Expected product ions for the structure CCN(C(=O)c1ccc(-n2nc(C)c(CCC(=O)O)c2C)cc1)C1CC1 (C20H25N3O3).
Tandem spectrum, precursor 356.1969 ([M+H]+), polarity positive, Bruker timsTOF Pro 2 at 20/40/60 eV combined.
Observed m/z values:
Strong (>30%): 356.199 [C20H26N3O3+]
Medium (5-30%): 184.100 [C12H12N2+], 244.122 [C14H16N2O2+], 271.109 [C15H15N2O3+], 296.177 [C18H22N3O+]
Weak (<5%): 183.093 [C12H11N2+]
